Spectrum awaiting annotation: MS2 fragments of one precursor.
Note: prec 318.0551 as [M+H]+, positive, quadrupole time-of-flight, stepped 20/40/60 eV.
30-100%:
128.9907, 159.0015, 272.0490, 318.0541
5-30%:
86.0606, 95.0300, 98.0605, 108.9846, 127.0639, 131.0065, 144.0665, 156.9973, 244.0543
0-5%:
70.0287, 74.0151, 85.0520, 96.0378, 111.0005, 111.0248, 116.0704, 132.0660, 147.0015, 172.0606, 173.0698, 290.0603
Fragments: 272.0490 C12H12ClFNO3+; 159.0015 C7H5ClFO+; 128.9907 C6H3ClF+; 127.0639 C6H9NO2+; 86.0606 C4H8NO+
Neutral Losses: CH2O2 (formic acid (or H2O + CO)) to 272.0490
Formula: C13H13ClFNO5
Rdbe: 7
Smiles: O=C(O)C1CN(C(=O)COc2ccc(F)c(Cl)c2)CCO1
